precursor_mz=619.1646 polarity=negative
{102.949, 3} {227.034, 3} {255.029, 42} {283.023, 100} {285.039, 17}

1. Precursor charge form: [M-H]-
2. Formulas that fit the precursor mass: C29H35Cl2FN6S2 (-1.1 ppm), C29H32O15 (-3.6 ppm), C18H28F4N10O8S (-4.8 ppm); 496 CHNOPSFCl formulas within 5 ppm
3. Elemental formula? C29H32O15
4. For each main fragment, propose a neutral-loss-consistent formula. 285.039 C15H9O6-, 283.023 C15H7O6-, 255.029 C14H7O5-
5. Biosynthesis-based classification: Shikimates and Phenylpropanoids > Flavonoids > Flavonols
6. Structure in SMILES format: Oc1ccc(-c2oc3cc(OC4OC(C)C(O)C(O)C4O)cc(O)c3c(=O)c2OC2OC(C)C(O)C(OC(C)=O)C2O)cc1
7. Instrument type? Orbitrap ID-X
8. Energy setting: NCE 60
